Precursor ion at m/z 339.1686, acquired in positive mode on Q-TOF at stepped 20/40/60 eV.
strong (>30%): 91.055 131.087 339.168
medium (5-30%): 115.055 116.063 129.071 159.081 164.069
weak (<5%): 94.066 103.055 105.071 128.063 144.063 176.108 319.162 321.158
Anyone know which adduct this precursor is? [M+H]+. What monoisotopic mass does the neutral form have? 338.1606. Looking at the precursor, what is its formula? C18H22F3N2O+. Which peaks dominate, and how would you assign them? 176.108 C11H14NO+, 164.069 C7H9F3N+, 159.081 C11H11O+. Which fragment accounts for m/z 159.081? C11H11O+. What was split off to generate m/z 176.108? C7H8F3N. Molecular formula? C18H21F3N2O. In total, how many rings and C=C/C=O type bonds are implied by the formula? 8. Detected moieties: amide, secondary amine, benzene ring, piperidine, pyrrolidine, trifluoromethyl. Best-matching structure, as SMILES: Cc1ccccc1C1(C(=O)NCC23CNCC2(C(F)(F)F)C3)CC1.
